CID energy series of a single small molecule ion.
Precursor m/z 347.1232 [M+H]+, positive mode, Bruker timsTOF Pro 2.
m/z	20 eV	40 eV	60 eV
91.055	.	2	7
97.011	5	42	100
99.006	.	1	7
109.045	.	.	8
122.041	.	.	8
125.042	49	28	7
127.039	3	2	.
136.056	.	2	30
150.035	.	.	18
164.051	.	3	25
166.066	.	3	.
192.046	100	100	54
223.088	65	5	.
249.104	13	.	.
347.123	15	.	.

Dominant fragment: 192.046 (C10H7FNO2+) at low energy, 97.011 (C5H5S+) at high energy.
Formula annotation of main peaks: 249.104 C13H14FN2O2+; 223.088 C11H12FN2O2+; 192.046 C10H7FNO2+; 164.051 C9H7FNO+; 150.035 C8H5FNO+; 136.056 C8H7FN+; 125.042 C7H9S+; 97.011 C5H5S+. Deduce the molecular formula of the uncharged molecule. C18H19FN2O2S. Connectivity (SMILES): CC(Cc1cccs1)N(C)C(=O)c1cc2c(cc1F)NC(=O)CC2.
